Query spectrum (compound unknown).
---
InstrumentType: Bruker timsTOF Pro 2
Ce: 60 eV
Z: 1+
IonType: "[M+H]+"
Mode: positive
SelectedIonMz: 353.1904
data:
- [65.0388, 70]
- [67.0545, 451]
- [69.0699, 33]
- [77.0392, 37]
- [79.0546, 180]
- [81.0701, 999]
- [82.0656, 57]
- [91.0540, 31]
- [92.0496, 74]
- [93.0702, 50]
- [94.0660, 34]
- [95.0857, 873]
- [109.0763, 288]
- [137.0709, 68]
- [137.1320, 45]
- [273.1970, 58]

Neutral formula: C18H28N2O3S
Structure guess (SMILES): O=S(C)(=O)C1(c2noc(C3CCCC4CCCCC43)n2)CCCC1
Best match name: 5-(decahydronaphthalen-1-yl)-3-(1-methanesulfonylcyclopentyl)-1,2,4-oxadiazole
